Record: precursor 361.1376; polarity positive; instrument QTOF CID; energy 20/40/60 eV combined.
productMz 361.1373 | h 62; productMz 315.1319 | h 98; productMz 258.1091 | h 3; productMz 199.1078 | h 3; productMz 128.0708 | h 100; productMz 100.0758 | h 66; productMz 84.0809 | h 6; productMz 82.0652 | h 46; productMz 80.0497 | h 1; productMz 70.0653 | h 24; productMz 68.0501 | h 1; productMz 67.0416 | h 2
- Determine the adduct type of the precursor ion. [M+H]+
- Formulas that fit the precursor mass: C17H23F2O4P (+0.3 ppm), C14H22ClFN6S (+1.1 ppm), C11H25N2O9P (+1.5 ppm), C16H19F3N2O4 (+1.8 ppm), C12H18F2N8OS (+3.0 ppm); 97 CHNOPSFCl formulas within 10 ppm
- Which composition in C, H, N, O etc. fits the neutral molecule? C16H19F3N2O4
- MS2 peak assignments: 315.1319 C15H18F3N2O2+; 128.0708 C6H10NO2+; 100.0758 C5H10NO+; 84.0809 C5H10N+; 82.0652 C5H8N+; 70.0653 C4H8N+
- Losses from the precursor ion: CH2O2 (formic acid (or H2O + CO)) to 315.1319
- Number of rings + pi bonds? 7
- What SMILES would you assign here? O=C(CN1CCCC1C(=O)O)NCCOc1ccc(C(F)(F)F)cc1
